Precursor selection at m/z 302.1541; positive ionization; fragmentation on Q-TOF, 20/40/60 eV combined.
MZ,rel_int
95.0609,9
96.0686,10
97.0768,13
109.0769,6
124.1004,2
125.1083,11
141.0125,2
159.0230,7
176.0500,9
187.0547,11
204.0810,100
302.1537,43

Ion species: [M+H]+. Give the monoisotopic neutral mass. 301.1460. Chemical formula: C13H23N3O3S. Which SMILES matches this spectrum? Cc1c(S(=O)(=O)NC2(C)CCOCC2)c(C)nn1CC.
